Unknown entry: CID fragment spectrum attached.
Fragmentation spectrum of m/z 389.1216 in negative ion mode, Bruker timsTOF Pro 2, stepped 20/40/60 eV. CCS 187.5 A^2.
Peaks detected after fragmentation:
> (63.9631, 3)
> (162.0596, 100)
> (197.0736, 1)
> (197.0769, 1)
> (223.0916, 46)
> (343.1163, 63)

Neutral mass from [M+HCOO]-: 389.1216 - 44.9982 = 344.1234 Da.
Taking C15H24N2O3S2 from the 79 candidates at 10 ppm (+1.6 ppm error, RDBE 5).
Given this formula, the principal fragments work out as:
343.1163 C15H23N2O3S2-, loss of formic acid from the adduct (CH2O2)
223.0916 C11H15N2OS-, loss of C5H10O4S
162.0596 C6H12NO2S-, loss of C10H13NO3S
63.9631 O2S-, loss of C16H25N2O3S
Candidate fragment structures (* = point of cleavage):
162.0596 *N1CCS(=O)(=O)C(C)C1C
Result: 2,3-dimethyl-N-[1-(5-methylthiophen-2-yl)propan-2-yl]-1,1-dioxo-1lambda6-thiomorpholine-4-carboxamide | C15H24N2O3S2 | Cc1ccc(CC(C)NC(=O)N2CCS(=O)(=O)C(C)C2C)s1
